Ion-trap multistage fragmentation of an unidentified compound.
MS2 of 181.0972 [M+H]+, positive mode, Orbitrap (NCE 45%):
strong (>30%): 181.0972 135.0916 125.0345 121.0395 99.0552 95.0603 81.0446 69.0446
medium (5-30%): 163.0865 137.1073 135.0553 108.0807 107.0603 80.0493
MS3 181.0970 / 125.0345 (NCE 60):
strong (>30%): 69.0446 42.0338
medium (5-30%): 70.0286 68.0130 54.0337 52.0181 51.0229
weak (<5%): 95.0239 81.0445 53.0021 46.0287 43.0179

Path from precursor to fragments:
C9H13N2O2+, minus C4H8 gives C5H5N2O2+
1. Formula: C9H12N2O2
2. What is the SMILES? CC1CCn2ncc(C(=O)O)c2C1
